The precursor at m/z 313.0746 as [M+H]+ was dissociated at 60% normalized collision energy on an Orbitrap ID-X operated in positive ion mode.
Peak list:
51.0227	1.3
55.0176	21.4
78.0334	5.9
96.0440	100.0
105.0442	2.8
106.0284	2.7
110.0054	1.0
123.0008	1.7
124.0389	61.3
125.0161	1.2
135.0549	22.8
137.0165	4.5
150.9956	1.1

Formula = C15H12N4O2S
Rdbe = 12
Smiles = O=C(c1cccnc1)N1CC(c2nc(-c3ccsc3)no2)C1
